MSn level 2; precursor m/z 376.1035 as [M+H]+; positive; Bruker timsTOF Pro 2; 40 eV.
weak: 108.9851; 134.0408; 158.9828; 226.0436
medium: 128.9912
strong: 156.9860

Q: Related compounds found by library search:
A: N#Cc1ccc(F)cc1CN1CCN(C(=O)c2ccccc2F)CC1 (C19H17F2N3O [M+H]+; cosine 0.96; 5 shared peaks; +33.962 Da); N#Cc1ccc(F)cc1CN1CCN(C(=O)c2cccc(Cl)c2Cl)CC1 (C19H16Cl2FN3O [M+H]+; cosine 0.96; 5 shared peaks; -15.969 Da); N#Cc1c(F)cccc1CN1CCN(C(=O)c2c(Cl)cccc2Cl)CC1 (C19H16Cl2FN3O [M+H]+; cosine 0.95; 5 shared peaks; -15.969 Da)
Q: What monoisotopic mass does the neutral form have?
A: 375.0950
Q: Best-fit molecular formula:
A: C19H16ClF2N3O
Q: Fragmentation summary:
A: 156.9860 C7H3ClFO+
Q: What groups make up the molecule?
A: amide, tertiary amine, nitrile, benzene ring, piperazine, aryl fluoride, aryl chloride
Q: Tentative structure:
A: N#Cc1cc(F)ccc1CN1CCN(C(=O)c2ccc(F)cc2Cl)CC1
Q: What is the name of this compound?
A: 2-{[4-(2-chloro-4-fluorobenzoyl)piperazin-1-yl]methyl}-5-fluorobenzonitrile
